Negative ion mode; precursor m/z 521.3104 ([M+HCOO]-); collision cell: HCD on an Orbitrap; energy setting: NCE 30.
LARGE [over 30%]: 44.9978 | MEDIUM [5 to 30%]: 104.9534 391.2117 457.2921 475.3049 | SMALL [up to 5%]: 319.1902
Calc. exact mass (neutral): 476.3138
State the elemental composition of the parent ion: C29H45O8-
Assign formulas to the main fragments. 475.3049 C28H43O6-, 457.2921 C28H41O5-, 391.2117 C22H31O6-, 319.1902 C19H27O4-
Formula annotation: C28H44O6
Calc. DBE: 7
Suggested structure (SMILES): C=C(CC(O)C(C)(O)C1CCC2(O)C3=CC(=O)C4CC(O)C(O)CC4(C)C3CCC12C)C(C)C
What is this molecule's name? Ergosta-7,24(28)-dien-6-one, 2,3,14,20,22-pentahydroxy-, (2beta,3beta,5beta,22R)-
Family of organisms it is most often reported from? Polyporaceae
